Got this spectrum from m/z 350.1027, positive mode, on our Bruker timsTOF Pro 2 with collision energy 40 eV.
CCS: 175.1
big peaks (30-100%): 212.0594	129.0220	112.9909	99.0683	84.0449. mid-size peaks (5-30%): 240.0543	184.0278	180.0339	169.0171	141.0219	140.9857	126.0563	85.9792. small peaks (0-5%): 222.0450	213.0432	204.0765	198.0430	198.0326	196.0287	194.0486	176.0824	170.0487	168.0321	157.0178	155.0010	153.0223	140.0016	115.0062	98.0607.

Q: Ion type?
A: [M+H]+
Q: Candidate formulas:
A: C20H15NO5 (+1.1 ppm), C15H16ClN5O3 (+3.6 ppm), C10H17Cl2N9O (+6.0 ppm), C12H26Cl2NO4P (-6.4 ppm); 95 CHNOPSFCl formulas within 10 ppm
Q: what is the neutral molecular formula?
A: C15H16ClN5O3
Q: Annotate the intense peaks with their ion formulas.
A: 240.0543 C10H11ClN3O2+; 212.0594 C9H11ClN3O+; 140.9857 C5H2ClN2O+; 112.9909 C4H2ClN2+; 84.0449 C4H6NO+
Q: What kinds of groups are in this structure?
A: amide; morpholine; pyrimidine; aryl chloride
Q: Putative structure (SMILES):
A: CC1OCCN(C(=O)c2ncncc2Cl)C1c1nc(C2CC2)no1
